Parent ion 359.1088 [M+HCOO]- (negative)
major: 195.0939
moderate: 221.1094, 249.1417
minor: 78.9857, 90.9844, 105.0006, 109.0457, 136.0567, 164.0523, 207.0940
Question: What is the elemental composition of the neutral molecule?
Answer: C14H19FN2O3S
Question: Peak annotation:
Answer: 249.1417 C14H18FN2O-; 221.1094 C12H14FN2O-; 195.0939 C10H12FN2O-
Question: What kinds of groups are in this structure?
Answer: amide; sulfone; tertiary amine; benzene ring; aryl fluoride
Question: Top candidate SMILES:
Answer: Cc1ccc(CNC(=O)CN2CCS(=O)(=O)CC2)cc1F
Question: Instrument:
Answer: Bruker timsTOF Pro 2
Question: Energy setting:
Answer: 40 eV
Question: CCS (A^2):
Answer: 181.0
